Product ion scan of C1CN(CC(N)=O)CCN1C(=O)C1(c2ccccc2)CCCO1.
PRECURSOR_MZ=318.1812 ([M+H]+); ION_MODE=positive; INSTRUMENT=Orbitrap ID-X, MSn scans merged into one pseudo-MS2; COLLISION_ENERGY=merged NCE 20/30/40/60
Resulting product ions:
{"mz": 51.0230, "int": 162} C4H3+
{"mz": 53.0386, "int": 33} C4H5+
{"mz": 77.0385, "int": 135} C6H5+
{"mz": 95.0491, "int": 339} C6H7O+
{"mz": 105.0334, "int": 737} C7H5O+
{"mz": 144.1133, "int": 55} C6H14N3O+
{"mz": 147.0806, "int": 1000} C10H11O+
{"mz": 318.1818, "int": 93} C17H24N3O3+
